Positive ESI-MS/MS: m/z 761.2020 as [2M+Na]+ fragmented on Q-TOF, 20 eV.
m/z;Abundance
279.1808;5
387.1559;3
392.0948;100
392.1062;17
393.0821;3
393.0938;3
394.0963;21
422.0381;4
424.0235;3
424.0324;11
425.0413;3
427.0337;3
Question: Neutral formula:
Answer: C18H16FN5OS
Question: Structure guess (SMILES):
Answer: c1c(CC(=O)NC(c2ccccc2F)c2nccn2C)nc2sccn12
